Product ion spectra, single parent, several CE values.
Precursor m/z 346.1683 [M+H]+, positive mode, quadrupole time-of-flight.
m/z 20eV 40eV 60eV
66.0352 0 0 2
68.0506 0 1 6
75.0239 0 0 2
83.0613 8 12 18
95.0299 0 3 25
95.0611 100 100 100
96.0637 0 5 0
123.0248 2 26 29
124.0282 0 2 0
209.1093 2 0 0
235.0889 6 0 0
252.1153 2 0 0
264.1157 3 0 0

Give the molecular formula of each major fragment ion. 123.0248 C7H4FO+; 95.0299 C6H4F+; 83.0613 C4H7N2+. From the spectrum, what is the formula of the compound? C17H20FN5O2. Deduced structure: Cc1[nH]ncc1CNC(=O)N1CCN(C(=O)c2cccc(F)c2)CC1.
